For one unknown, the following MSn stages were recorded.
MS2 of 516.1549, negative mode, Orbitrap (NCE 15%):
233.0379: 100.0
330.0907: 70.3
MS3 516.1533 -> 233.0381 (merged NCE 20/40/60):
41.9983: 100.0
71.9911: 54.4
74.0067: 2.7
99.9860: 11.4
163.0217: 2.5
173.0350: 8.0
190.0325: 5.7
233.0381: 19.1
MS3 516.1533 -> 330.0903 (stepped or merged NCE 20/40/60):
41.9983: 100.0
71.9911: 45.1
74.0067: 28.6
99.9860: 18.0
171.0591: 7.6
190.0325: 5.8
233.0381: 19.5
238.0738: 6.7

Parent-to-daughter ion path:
C23H26N5O7S- -(C12H17N3O5)-> C11H9N2O2S-
C23H26N5O7S- -(C7H10N2O4)-> C16H16N3O3S-
Adduct	[M-H]-
Formula	C23H27N5O7S
Class	Organic acids and derivatives > Carboxylic acids and derivatives > Amino acids, peptides, and analogues
Name	piperacillin
Smiles	C(=O)(O)C1N2C(=O)C(NC(=O)C(NC(=O)N3CCN(CC)C(=O)C3=O)c3ccccc3)C2SC1(C)C
